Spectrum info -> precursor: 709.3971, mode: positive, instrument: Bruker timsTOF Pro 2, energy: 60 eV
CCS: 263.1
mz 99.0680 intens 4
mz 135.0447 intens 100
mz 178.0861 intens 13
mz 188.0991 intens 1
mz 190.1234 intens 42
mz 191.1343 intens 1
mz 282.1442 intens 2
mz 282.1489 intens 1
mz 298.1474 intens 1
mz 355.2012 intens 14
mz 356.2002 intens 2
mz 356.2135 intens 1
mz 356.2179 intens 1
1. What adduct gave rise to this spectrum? [2M+H]+
2. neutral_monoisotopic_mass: 354.1943
3. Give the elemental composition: C21H26N2O3
4. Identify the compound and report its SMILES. CN(CC1OCCN(C)C1c1ccccc1)C(=O)c1cccc(CO)c1
5. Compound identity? 3-(hydroxymethyl)-N-methyl-N-{[(2S,3S)-4-methyl-3-phenylmorpholin-2-yl]methyl}benzamide
